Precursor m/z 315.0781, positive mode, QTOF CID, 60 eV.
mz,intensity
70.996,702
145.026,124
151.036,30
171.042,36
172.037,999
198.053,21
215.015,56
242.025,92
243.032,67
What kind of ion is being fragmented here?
[M+H]+
How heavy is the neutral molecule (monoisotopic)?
314.0701
Fragment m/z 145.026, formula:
C7H4F3+
Precursor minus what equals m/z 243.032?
C3H6NO
Neutral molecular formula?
C14H13F3N2OS
Contained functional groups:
amide; benzene ring; thiazole; trifluoromethyl
2D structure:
CN(C)C(=O)Cc1csc(-c2cccc(C(F)(F)F)c2)n1
